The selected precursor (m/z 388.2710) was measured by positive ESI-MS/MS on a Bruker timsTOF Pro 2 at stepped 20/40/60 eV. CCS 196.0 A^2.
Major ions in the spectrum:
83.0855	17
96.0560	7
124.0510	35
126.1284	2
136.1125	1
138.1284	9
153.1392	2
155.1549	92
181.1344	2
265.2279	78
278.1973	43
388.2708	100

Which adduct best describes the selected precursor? [M+H]+. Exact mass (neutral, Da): 387.2634. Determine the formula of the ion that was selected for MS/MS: C21H34N5O2+. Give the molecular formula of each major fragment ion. 278.1973 C14H24N5O+, 265.2279 C16H29N2O+, 155.1549 C9H19N2+, 124.0510 C5H6N3O+, 83.0855 C6H11+. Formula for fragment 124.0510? C5H6N3O+. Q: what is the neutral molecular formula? C21H33N5O2. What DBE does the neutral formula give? 8. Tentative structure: Cc1n[nH]c(CC(=O)N2CCCC(C3CCN(C(=O)C4CCCCC4)C3)C2)n1. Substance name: 1-[3-(1-cyclohexanecarbonylpyrrolidin-3-yl)piperidin-1-yl]-2-(3-methyl-1H-1,2,4-triazol-5-yl)ethan-1-one.
